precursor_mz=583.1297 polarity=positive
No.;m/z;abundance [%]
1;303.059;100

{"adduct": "[2M+Na]+", "formula": "C13H16N2OS2", "instrument": "Bruker timsTOF Pro 2", "collision_energy": "40 eV", "ccs": "234.2"}
